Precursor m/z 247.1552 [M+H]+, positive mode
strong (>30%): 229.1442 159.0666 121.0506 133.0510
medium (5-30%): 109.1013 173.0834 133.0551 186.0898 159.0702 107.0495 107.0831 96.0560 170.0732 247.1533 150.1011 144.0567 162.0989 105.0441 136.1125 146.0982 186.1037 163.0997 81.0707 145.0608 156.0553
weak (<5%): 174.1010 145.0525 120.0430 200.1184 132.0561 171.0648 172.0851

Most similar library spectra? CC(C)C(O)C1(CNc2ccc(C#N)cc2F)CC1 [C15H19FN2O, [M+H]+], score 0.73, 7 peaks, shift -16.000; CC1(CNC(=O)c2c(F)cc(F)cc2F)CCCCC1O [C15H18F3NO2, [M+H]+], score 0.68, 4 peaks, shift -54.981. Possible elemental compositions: C13H18N4O (-0.6 ppm), C13H26S2 (+1.3 ppm), C8H18F4N4 (+4.7 ppm), C11H23N2O2P (-7.3 ppm); 7 CHNOPSFCl formulas within 10 ppm. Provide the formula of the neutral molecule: C13H18N4O. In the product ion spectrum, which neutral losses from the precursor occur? H2O (water) to 229.1442. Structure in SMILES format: CC(C)C(O)C1(CNc2cnc(C#N)cn2)CC1. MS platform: Bruker timsTOF Pro 2. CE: 20 eV. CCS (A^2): 166.0.
